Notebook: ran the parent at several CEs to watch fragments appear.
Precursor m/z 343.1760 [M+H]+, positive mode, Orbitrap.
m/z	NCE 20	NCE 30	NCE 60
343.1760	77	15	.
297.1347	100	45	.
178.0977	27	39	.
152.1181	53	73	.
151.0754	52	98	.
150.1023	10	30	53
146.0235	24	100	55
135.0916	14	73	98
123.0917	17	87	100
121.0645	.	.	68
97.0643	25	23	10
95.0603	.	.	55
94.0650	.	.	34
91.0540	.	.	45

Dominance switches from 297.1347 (C16H17N4O2+) to 123.0917 (C7H11N2+) across the collision energy range.
{"fragments": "297.1347 C16H17N4O2+, 178.0977 C9H12N3O+, 152.1181 C8H14N3+, 151.0754 C9H11O2+, 150.1023 C8H12N3+, 146.0235 C8H4NO2+, 135.0916 C8H11N2+, 123.0917 C7H11N2+", "formula": "C18H22N4O3", "smiles": "CCOC(=O)c1ccc(NC(=O)N2CCC(c3cnn(C)c3)C2)cc1"}
